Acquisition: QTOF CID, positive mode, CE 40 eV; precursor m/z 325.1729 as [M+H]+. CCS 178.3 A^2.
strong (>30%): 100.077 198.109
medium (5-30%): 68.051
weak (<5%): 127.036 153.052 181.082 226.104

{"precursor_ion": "C17H23F2N2O2+", "fragments": "198.109 C11H14F2N+, 100.077 C5H10NO+, 68.051 C4H6N+", "formula": "C17H22F2N2O2", "groups": "amide; methoxy; secondary amine; benzene ring; piperidine; pyrrolidine; aryl fluoride", "smiles": "COC1CNC(C(=O)N2CCC(c3ccc(F)c(F)c3)CC2)C1"}
